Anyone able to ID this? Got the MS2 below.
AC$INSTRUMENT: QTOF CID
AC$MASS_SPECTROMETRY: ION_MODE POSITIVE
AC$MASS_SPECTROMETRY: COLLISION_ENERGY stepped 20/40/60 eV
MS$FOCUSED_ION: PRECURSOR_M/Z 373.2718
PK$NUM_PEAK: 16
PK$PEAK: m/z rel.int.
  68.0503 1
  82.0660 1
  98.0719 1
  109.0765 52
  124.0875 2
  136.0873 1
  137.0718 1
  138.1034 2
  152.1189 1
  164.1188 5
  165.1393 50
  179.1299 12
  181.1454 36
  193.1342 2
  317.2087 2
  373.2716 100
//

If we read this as [M+H]+, the neutral should be 373.2718 - 1.0073 = 372.2645 Da.
19 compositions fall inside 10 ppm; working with C20H32N6O (+2.1 ppm; RDBE 8).
Main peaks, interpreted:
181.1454 C9H17N4+, loss of C11H16N2O
179.1299 C9H15N4+, loss of C11H18N2O
165.1393 C10H17N2+, loss of C10H16N4O
164.1188 C9H14N3+, loss of C11H19N3O
109.0765 C6H9N2+, loss of C14H24N4O
Q: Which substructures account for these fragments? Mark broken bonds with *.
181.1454 *N1CCC(c2n[nH]c(CC)n2)CC1
179.1299 *N1CCC(c2n[nH]c(CC)n2)CC1
165.1393 *Cc1c(C)nn(CC(C)C)c1C
164.1188 *CCC(CC*)c1n[nH]c(CC)n1
Match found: C20H32N6O / Cc1c(CC(=O)N2CCC(c3n[nH]c(CC)n3)CC2)c(C)nn1CC(C)C
